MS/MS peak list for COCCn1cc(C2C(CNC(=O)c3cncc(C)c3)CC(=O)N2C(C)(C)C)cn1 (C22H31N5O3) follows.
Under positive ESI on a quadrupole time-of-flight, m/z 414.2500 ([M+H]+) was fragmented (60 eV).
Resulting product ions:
- over 30%: 92.0497 [C6H6N+], 96.0447 [C5H6NO+], 104.0497 [C7H6N+], 118.0654 [C8H8N+], 119.0609 [C7H7N2+], 120.0449 [C7H6NO+], 133.0765 [C8H9N2+], 145.0765 [C9H9N2+], 149.0719 [C8H9N2O+], 165.1025 [C9H13N2O+], 177.1029 [C10H13N2O+], 222.1242 [C11H16N3O2+]
